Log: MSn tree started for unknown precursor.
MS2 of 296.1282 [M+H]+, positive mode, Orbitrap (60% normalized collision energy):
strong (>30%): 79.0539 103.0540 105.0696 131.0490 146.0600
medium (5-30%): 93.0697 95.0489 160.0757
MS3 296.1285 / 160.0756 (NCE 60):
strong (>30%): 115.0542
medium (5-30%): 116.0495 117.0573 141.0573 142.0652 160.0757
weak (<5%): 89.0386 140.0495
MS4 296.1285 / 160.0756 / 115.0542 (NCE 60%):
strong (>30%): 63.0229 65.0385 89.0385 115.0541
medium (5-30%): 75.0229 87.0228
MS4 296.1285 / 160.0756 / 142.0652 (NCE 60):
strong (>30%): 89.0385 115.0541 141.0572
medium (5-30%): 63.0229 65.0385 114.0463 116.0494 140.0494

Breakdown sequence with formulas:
C18H18NO3+, minus C8H8O2 gives C10H10NO+, minus CH3NO gives C9H7+
C18H18NO3+, minus C8H8O2 gives C10H10NO+, minus H2O gives C10H8N+
Predicted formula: C18H17NO3. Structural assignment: O=C(O)c1ccc(CCNC(=O)C2Cc3ccccc32)cc1.
